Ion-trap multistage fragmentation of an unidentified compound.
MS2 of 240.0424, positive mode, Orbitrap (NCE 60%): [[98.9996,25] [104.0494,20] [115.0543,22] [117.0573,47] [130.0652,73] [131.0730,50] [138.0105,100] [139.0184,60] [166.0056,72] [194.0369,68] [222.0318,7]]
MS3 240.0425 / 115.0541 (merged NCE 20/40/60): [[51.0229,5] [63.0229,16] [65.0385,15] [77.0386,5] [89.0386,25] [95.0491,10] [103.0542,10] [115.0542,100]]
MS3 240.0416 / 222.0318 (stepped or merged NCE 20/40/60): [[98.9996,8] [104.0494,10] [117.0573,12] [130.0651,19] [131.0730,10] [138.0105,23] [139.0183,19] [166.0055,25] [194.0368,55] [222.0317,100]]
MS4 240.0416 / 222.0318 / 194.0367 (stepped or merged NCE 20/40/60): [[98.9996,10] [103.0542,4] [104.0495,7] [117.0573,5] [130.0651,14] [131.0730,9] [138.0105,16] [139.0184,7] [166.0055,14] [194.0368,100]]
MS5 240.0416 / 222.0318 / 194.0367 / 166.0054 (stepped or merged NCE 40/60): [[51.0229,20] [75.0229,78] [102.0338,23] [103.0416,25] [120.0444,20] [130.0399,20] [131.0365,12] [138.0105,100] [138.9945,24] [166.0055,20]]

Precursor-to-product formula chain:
C11H11ClNO3+, minus H2O gives C11H9ClNO2+, minus CO gives C10H9ClNO+, minus C2H4 gives C8H5ClNO+
{"adduct": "[M+H]+", "formula": "C11H10ClNO3", "name": "2-CHLORO-5-(2-OXOPYRROLIDIN-1-YL)BENZOIC ACID", "smiles": "O=C(O)c1cc(N2CCCC2=O)ccc1Cl"}
